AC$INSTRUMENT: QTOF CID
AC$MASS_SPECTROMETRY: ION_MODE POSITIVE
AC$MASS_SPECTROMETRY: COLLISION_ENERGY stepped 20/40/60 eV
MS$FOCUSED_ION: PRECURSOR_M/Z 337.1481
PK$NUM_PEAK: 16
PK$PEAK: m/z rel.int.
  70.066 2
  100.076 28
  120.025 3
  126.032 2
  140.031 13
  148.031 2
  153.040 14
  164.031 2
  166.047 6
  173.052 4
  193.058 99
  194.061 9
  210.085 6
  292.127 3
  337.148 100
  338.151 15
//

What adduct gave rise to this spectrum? [M+H]+. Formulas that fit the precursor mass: C16H18F2N4O2 (+3.1 ppm), C16H26F2OS2 (+4.5 ppm), C15H28O4S2 (-6.2 ppm); 52 CHNOPSFCl formulas within 10 ppm. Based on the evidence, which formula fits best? C16H18F2N4O2. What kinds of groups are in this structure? amide, tertiary amine, benzene ring, morpholine, pyrazole, aryl fluoride. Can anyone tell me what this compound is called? N-{[1-(2,6-difluorophenyl)-1H-pyrazol-3-yl]methyl}-4-methylmorpholine-2-carboxamide. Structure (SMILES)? CN1CCOC(C(=O)NCc2ccn(-c3c(F)cccc3F)n2)C1.
